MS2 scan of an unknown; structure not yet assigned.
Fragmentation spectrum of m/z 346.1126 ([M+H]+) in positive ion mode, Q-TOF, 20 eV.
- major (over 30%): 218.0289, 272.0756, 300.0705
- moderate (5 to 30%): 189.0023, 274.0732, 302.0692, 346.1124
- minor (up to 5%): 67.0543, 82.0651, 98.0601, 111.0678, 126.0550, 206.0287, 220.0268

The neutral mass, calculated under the [M+H]+ assumption, is 346.1126 - 1.0073 = 345.1053 Da.
Neutral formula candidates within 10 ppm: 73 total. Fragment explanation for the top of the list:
C15H20FNO5S +2.0 ppm, 98%
C16H22ClFNO2P -2.2 ppm, 98%
C17H17FN3O2P +3.1 ppm, 98%
C10H16ClN9O3 -3.3 ppm, 96%
C16H13F2N5O2 +4.6 ppm, 98%
Spectrum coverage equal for C15H20FNO5S and C16H13F2N5O2. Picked C15H20FNO5S, +2.0 ppm, RDBE 6.
Main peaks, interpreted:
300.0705 C13H15FNO4S+, loss of ethanol (C2H6O)
272.0756 C12H15FNO3S+, loss of C3H6O2
218.0289 C8H9FNO3S+, loss of C7H12O2
189.0023 C7H6FO3S+, loss of C8H15NO2
126.0550 C6H8NO2+, loss of C9H13FO3S
Annotated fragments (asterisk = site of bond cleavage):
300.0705 *C(=O)C1CCN(S(=O)(=O)c2cc(F)ccc2OC)CC1
272.0756 *C1CCN(S(=O)(=O)c2cc(F)ccc2OC)CC1
189.0023 *S(=O)(=O)c1cc(F)ccc1OC
126.0550 *OC(=O)C1CCN(*)CC1
The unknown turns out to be ethyl 1-(5-fluoro-2-methoxybenzenesulfonyl)piperidine-4-carboxylate; its formula is C15H20FNO5S and its SMILES is CCOC(=O)C1CCN(S(=O)(=O)c2cc(F)ccc2OC)CC1.
